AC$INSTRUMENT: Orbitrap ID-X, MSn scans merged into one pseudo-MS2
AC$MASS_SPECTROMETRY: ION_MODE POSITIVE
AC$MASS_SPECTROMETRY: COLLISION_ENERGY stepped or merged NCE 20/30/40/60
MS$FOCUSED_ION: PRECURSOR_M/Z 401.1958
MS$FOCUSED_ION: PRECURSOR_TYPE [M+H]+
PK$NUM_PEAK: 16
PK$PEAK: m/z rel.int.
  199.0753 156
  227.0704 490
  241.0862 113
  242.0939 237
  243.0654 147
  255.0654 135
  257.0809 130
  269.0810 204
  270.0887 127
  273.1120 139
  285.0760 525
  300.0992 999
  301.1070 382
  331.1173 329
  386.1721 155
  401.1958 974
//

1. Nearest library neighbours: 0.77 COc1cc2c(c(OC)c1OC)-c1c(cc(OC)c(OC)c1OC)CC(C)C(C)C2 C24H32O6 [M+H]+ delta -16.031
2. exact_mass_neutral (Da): 400.1886
3. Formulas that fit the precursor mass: C23H28O6 (-0.2 ppm), C17H29N4O5P (+2.4 ppm), C24H29FO2S (+3.2 ppm); 49 CHNOPSFCl formulas within 5 ppm
4. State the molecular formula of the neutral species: C23H28O6
5. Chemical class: Phenylpropanoids and polyketides > Tannins > Hydrolyzable tannins
6. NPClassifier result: Shikimates and Phenylpropanoids > Lignans > Dibenzocyclooctadienes lignans
7. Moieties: methoxy, benzene ring
8. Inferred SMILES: COc1cc2c(c(OC)c1OC)-c1c(cc3c(c1OC)OCO3)CC(C)C(C)C2
